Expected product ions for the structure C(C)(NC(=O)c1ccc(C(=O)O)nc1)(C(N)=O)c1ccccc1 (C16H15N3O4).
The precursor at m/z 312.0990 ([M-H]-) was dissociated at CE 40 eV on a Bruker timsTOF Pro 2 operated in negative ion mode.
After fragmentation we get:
77.0401	8
78.0358	40
80.0508	6
118.0657	19
146.0614	2
147.0568	3
170.0601	2
182.0970	8
183.0688	15
198.0922	2
209.0725	100
225.1035	53
